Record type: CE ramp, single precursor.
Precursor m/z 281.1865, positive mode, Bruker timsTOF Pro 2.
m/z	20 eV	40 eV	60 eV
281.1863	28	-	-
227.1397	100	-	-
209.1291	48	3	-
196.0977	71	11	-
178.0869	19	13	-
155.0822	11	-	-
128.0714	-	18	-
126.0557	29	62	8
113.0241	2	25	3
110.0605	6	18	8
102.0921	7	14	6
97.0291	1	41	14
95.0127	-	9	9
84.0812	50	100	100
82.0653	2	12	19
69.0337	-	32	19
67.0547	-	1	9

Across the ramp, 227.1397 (C11H19N2O3+) is the base peak at the low end and 84.0812 (C5H10N+) at the high end.
1. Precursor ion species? [M+H]+
2. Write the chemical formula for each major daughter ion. 227.1397 C11H19N2O3+; 209.1291 C11H17N2O2+; 196.0977 C10H14NO3+; 178.0869 C10H12NO2+; 155.0822 C7H11N2O2+; 128.0714 C6H10NO2+; 126.0557 C6H8NO2+; 110.0605 C6H8NO+
3. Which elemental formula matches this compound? C15H24N2O3
4. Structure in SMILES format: CNC(=O)C1(C(=O)N2CCCC(OCC3CC3)C2)CC1
